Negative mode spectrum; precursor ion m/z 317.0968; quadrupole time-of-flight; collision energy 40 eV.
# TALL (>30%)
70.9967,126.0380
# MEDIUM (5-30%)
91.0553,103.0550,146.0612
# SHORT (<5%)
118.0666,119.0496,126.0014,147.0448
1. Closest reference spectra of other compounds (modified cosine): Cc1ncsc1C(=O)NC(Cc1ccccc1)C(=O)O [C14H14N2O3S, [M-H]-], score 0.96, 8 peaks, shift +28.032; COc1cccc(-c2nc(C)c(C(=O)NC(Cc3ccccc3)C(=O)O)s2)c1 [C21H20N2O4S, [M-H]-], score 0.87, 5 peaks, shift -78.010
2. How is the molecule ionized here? [M-H]-
3. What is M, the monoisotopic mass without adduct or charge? 318.1038
4. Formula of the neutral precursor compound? C16H18N2O3S
5. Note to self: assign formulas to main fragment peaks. 146.0612 C9H8NO-, 126.0380 C6H8NS-, 103.0550 C8H7-, 91.0553 C7H7-
6. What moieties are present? carboxylic acid, amide, benzene ring, thiazole
7. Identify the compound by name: (2R)-2-[(2-ethyl-4-methyl-1,3-thiazol-5-yl)formamido]-3-phenylpropanoic acid
8. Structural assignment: CCc1nc(C)c(C(=O)NC(Cc2ccccc2)C(=O)O)s1
